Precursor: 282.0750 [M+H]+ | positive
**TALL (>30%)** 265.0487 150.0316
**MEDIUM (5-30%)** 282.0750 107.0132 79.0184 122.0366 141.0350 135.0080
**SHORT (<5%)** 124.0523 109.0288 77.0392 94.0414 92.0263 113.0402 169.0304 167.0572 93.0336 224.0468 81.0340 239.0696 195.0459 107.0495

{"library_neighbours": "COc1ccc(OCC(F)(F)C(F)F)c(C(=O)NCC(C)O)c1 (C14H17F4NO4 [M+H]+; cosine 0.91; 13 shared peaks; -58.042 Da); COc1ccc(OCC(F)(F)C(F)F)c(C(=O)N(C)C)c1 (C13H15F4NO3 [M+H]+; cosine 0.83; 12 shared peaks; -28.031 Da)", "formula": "C11H11F4NO3", "smiles": "NC(=O)c1cc(OC)ccc1OCC(F)(F)C(F)F", "instrument": "Bruker timsTOF Pro 2", "collision_energy": "stepped 20/40/60 eV", "ccs": "152.9"}
